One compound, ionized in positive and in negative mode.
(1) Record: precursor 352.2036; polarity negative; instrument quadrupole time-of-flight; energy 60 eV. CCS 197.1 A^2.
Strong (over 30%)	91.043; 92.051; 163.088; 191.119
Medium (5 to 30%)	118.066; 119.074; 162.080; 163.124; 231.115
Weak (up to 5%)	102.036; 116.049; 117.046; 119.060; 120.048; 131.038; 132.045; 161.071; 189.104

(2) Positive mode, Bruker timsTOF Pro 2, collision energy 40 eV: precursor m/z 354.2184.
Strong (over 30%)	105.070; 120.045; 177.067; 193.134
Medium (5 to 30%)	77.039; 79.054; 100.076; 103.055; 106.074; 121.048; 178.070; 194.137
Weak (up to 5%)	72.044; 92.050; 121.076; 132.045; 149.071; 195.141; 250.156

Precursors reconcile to 353.2109 from 352.2036 as [M-H]-; 353.2111 from 354.2184 as [M+H]+.
Question: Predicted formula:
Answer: C21H27N3O2
Question: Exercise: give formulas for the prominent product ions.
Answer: from the [M+H]+ precursor, 193.134 C11H17N2O+; 177.067 C9H9N2O2+; 120.045 C7H6NO+; 105.070 C8H9+; 100.076 C5H10NO+
Question: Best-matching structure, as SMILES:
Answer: CCN(CC)C(=O)c1cccc(NC(=O)CNC(C)c2ccccc2)c1
Question: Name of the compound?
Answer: N,N-diethyl-3-{2-[(1-phenylethyl)amino]acetamido}benzamide
